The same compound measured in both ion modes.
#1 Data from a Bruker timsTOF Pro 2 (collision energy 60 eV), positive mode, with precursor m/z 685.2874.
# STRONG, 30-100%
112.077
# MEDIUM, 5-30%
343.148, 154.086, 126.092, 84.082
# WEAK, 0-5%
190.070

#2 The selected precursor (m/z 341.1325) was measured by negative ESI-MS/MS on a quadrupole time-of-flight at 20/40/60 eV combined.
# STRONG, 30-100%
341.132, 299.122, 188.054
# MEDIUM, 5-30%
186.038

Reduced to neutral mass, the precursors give 342.1401 from 685.2874 as [2M+H]+, 342.1398 from 341.1325 as [M-H]-.
Question: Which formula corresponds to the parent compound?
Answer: C19H22N2O2S
Question: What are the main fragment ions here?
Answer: from the [2M+H]+ precursor, 190.070 C11H12NS+; 154.086 C8H12NO2+; 126.092 C7H12NO+; 112.077 C6H10NO+; 84.082 C5H10N+
Question: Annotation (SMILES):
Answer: CC(=O)N1CCC(C(=O)Nc2cccc(-c3sccc3C)c2)CC1
Question: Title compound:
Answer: 1-acetyl-N-[3-(3-methylthiophen-2-yl)phenyl]piperidine-4-carboxamide
